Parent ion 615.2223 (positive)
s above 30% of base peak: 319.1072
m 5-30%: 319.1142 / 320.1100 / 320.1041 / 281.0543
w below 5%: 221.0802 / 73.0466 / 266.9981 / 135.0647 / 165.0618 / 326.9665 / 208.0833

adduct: [2M+Na]+
neutral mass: 296.1172
formula: C14H17FN2O4
smiles: c1cccc(F)c1OCC(=O)N1CCC(O)(C(N)=O)CC1
instrument: Bruker timsTOF Pro 2
collision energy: 60 eV
ccs: 225.8
